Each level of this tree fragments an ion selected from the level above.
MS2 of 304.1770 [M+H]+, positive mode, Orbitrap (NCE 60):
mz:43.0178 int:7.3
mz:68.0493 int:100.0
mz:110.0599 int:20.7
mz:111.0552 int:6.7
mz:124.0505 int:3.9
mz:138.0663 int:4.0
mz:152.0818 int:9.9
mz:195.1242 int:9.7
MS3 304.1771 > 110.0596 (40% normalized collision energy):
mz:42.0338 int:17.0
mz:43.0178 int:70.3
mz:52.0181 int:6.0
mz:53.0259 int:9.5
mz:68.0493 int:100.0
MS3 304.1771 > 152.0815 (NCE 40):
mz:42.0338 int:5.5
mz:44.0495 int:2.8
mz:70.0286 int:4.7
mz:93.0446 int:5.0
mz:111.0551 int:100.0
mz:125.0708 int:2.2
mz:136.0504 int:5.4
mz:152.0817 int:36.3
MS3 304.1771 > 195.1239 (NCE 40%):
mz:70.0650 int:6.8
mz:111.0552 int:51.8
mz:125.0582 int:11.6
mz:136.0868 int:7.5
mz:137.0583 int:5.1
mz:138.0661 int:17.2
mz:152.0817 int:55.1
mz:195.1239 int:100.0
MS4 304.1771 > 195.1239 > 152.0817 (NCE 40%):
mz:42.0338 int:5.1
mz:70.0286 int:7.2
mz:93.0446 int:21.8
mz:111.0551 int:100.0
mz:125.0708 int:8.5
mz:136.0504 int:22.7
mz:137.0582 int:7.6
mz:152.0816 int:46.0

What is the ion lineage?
C15H22N5O2+ -(C9H14N4O)-> C6H8NO+
C15H22N5O2+ -(C8H12N2O)-> C7H10N3O+
C15H22N5O2+ -(C6H7NO)-> C9H15N4O+ -(C2H5N)-> C7H10N3O+
FORMULA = C15H21N5O2
SMILES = COc1cc(N2CCN(Cc3c(C)noc3C)CC2)ncn1
